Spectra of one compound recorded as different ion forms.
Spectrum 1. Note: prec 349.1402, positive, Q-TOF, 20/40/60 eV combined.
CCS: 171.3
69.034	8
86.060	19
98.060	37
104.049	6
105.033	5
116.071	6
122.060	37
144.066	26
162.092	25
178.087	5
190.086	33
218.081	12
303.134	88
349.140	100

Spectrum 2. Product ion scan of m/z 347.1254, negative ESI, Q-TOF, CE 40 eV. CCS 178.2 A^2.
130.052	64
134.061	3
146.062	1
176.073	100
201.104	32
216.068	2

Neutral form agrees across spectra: 348.1329 from 349.1402 as [M+H]+; 348.1327 from 347.1254 as [M-H]-.
- Molecular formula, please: C17H20N2O6
- Formula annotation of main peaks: from the [M+H]+ precursor, 303.134 C16H19N2O4+, 190.086 C11H12NO2+, 144.066 C6H10NO3+, 122.060 C7H8NO+, 98.060 C5H8NO+
- Please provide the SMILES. O=C(O)C1CN(C(=O)COc2cccc(N3CCCC3=O)c2)CCO1
- Structure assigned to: 4-{2-[3-(2-oxopyrrolidin-1-yl)phenoxy]acetyl}morpholine-2-carboxylic acid
